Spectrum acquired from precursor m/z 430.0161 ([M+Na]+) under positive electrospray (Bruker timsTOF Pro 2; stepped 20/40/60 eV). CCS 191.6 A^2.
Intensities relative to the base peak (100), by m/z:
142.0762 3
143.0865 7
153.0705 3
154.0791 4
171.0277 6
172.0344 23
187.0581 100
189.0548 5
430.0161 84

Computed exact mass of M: 407.0262
Composition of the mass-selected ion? C18H15Cl2N3NaO2S+
Formula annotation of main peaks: 187.0581 C12H11S+, 172.0344 C11H8S+, 171.0277 C11H7S+
Formula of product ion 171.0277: C11H7S+
Which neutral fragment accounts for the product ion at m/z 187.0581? C6H4Cl2N3NaO2
Give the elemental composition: C18H15Cl2N3O2S
Calculate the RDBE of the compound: 12
Substructure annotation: amide, benzene ring, thiophene, aryl chloride
Structure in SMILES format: Cc1ccc(C(NC(=O)Cn2ncc(Cl)c(Cl)c2=O)c2cccs2)cc1
Name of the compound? 2-(4,5-dichloro-6-oxo-1,6-dihydropyridazin-1-yl)-N-[(4-methylphenyl)(thiophen-2-yl)methyl]acetamide
